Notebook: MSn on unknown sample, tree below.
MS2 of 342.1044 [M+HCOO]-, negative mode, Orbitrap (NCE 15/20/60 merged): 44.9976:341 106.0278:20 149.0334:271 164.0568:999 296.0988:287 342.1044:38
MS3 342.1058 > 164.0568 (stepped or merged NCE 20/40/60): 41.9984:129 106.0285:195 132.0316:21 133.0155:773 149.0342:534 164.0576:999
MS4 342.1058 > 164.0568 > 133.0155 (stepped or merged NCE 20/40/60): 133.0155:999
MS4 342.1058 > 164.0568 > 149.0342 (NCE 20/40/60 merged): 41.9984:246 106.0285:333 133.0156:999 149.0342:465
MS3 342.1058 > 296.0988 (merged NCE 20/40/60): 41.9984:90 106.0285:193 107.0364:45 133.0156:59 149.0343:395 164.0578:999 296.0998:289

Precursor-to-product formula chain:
C12H16N5O7- -(CH2O2)-> C11H14N5O5-
FORMULA	C11H15N5O5
SMILES	O1C(CO)C(O)C(O)C1n1cnc2c(N)nc(OC)nc21
NAME	Spongosine
REPORTED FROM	Vibrio harveyi
